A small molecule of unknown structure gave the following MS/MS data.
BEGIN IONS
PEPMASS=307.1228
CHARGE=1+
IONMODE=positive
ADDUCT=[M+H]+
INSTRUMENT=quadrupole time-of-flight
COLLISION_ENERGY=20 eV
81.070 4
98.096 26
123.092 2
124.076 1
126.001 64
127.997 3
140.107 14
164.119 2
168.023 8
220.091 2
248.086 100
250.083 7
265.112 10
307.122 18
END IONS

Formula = C14H18N4O2S
Groups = amide, thiazole
Smiles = CC(=O)NC1(c2noc(-c3scnc3C)n2)CCCCC1
